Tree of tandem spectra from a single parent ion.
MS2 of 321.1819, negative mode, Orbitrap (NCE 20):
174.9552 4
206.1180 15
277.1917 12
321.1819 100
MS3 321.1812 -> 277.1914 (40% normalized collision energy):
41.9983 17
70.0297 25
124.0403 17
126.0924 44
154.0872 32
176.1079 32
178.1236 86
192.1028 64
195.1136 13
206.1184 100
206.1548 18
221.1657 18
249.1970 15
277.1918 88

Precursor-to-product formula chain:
C17H25N2O4- -(CO2)-> C16H25N2O2-
1. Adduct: [M-H]-
2. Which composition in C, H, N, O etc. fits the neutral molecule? C17H26N2O4
3. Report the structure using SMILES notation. O=C1C2CC3CCCCC3N2C(=O)C(C)N1C(CCC)C(=O)O
4. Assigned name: Perindoprilat Lactam A
